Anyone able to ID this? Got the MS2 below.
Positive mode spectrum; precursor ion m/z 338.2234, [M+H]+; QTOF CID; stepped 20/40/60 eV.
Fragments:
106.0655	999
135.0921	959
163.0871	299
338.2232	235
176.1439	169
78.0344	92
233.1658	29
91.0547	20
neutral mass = 337.2154
precursor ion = C21H28N3O+
fragments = 163.0871 C9H11N2O+, 135.0921 C8H11N2+, 106.0655 C7H8N+
diagnostic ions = 91.0547 = benzyl/tropylium
formula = C21H27N3O
rdbe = 10
groups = amide; secondary amine; benzene ring; pyridine; piperidine
smiles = CC(NCC(=O)N1CCC(Cc2ccccc2)CC1)c1ccccn1
